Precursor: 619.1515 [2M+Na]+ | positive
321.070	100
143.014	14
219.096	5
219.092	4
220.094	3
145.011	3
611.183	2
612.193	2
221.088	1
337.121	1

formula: C13H18N2O2S2
fragments: 321.070 C13H18N2NaO2S2+, 143.014 C4H8NaO2S+
smiles: Cc1cccc2nc(N(C)C(C)CS(C)(=O)=O)sc12
name: N-(1-methanesulfonylpropan-2-yl)-N,7-dimethyl-1,3-benzothiazol-2-amine
instrument: Bruker timsTOF Pro 2
collision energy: 20/40/60 eV combined
